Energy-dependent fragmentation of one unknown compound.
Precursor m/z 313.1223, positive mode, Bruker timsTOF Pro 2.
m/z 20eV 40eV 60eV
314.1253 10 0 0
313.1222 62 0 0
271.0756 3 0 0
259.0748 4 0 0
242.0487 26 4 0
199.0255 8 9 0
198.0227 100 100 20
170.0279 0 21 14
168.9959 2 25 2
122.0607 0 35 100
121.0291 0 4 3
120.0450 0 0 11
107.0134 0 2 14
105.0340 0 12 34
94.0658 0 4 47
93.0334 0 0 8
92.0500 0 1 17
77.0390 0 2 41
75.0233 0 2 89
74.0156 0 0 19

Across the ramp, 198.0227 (C8H8NO3S+) is the base peak at the low end and 122.0607 (C7H8NO+) at the high end.
- which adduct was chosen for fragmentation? [M+H]+
- Formula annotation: C14H20N2O4S
- Putative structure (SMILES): CCC1CN(C(=O)c2cccc(S(=O)(=O)NC)c2)CCO1
